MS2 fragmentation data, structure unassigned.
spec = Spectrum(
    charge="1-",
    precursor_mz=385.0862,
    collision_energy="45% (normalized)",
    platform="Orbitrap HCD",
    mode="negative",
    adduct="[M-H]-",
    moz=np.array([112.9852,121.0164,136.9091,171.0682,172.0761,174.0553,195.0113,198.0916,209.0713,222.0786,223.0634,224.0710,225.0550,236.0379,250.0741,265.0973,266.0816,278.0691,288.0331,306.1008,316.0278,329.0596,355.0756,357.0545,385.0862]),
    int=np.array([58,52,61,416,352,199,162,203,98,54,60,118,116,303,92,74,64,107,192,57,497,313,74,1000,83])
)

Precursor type [M-H]-; M(neutral) = 385.0862 + 1.0073 = 386.0935 Da.
Formula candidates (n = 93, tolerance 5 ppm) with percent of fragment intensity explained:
C17H20F2N2O2S2 +0.1 ppm, 96%
C19H18N2O5S -0.4 ppm, 97%
C17H12F2N6O3 -1.1 ppm, 96%
Spectrum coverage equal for C19H18N2O5S and C17H12F2N6O3. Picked C19H18N2O5S, -0.4 ppm, RDBE 12.
Explaining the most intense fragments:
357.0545 C17H13N2O5S-, loss of ethylene (C2H4)
329.0596 C16H13N2O4S-, loss of C3H4O
288.0331 C14H10NO4S-, loss of C5H7NO
236.0379 C11H10NO3S-, loss of C8H7NO2
172.0761 C11H10NO-, loss of C8H7NO4S
Taken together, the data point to N-(2,3-DIHYDRO-1,4-BENZODIOXIN-6-YL)-4-(3,5-DIMETHYL-1,2-OXAZOL-4-YL)BENZENE-1-SULFONAMIDE (C19H18N2O5S; Cc1noc(C)c1-c1ccc(S(=O)(=O)Nc2ccc3c(c2)OCCO3)cc1).
